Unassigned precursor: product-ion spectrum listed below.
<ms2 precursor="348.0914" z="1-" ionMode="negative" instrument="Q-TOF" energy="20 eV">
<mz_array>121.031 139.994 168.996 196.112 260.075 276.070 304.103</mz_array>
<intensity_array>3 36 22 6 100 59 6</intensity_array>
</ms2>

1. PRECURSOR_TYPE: [M-H]-
2. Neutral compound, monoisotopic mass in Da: 349.0984
3. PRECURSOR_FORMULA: C17H18NO5S-
4. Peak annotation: 304.103 C16H18NO3S-, 276.070 C14H14NO3S-, 260.075 C14H14NO2S-, 168.996 C7H5O3S-, 139.994 C6H4O2S-
5. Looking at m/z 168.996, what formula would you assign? C7H5O3S-
6. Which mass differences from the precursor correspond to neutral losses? CO2 (carbon dioxide) to 304.103
7. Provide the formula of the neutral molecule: C17H19NO5S
8. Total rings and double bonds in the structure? 9
9. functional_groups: carboxylic acid; aniline nitrogen; sulfonamide; benzene ring
10. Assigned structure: CCOc1ccc(S(=O)(=O)N(CC)c2ccccc2)cc1C(=O)O
